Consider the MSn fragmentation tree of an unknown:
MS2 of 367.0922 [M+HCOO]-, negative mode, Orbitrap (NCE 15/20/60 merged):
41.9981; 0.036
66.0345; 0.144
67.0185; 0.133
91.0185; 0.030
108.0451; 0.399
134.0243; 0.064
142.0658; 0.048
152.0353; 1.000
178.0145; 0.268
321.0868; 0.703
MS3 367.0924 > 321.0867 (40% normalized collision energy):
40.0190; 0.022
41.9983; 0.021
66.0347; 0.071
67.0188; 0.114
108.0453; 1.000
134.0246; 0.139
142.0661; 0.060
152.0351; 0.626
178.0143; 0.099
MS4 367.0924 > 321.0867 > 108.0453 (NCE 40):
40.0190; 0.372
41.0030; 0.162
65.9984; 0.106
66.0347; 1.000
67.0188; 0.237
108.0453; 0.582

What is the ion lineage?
C19H15N2O6- -(CH2O2)-> C18H13N2O4- -(C12H7NO3)-> C6H6NO-
- So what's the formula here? C18H14N2O4
- Structure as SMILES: O=C(Nc1cc(O)cc(C(=O)O)c1)Nc1ccc2ccccc2c1
- Can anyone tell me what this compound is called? FzM1.8
